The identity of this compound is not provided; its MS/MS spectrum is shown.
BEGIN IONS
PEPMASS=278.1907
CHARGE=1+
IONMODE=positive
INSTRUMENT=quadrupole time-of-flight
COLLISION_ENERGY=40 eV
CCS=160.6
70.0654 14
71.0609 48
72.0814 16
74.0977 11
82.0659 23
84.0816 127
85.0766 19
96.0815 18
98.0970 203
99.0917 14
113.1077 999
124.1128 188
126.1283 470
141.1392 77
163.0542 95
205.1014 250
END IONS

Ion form [M+H]+; neutral M computed as 278.1907 - 1.0073 = 277.1834.
Mass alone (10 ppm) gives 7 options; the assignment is C12H27N3O2S, error +3.7 ppm, RDBE 1.
My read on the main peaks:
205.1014 C8H17N2O2S+, loss of diethylamine (C4H11N)
126.1283 C8H16N+, loss of C4H12N2O2S
124.1128 C8H14N+, loss of C4H14N2O2S
113.1077 C6H13N2+, loss of C6H15NO2S
98.0970 C6H12N+, loss of C6H16N2O2S
Everything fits CCCN1CCC(NS(=O)(=O)N(CC)CC)CC1, a C12H27N3O2S molecule.
